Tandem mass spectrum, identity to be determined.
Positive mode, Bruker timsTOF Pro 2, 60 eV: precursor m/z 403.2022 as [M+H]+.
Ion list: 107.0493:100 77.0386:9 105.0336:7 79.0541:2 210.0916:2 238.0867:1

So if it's [M+H]+, the molecule itself is 403.2022 - 1.0073 = 402.1949 Da.
Formula: C25H26N2O3, +1.4 ppm, RDBE 14 (one of 101 candidates at 10 ppm).
Proposed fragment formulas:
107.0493 C7H7O+, loss of C18H20N2O2; hydroxybenzyl
105.0336 C7H5O+, loss of C18H22N2O2; benzoyl
77.0386 C6H5+, loss of C19H22N2O3; phenyl
Spectrum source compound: Cc1ccc(C(=O)NCc2ccc(OC(C)C)cc2)cc1NC(=O)c1ccccc1, C25H26N2O3.
